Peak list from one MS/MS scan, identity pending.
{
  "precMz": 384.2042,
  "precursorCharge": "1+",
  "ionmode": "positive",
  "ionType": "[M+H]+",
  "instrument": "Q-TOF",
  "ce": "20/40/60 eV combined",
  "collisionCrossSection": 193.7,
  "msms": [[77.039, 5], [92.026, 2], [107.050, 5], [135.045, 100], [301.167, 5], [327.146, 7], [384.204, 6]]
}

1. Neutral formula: C20H25N5O3
2. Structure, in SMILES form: COc1ccc(C(=O)Nc2c[nH]nc2C2CCCN(C(=O)NC3CC3)C2)cc1
